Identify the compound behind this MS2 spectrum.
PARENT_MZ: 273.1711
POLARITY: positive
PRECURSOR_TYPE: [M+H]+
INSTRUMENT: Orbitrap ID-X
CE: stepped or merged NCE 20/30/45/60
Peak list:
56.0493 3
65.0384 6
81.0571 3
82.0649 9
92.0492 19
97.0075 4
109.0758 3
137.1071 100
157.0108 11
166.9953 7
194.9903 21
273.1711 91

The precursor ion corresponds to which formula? C15H21N4O+. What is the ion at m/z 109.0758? C6H9N2+. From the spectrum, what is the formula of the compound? C15H20N4O. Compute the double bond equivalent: 8. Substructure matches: amide, pyridine, pyrazole. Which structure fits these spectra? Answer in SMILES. Cc1nn(C)c(C)c1C(C)C(=O)NCc1cccnc1.
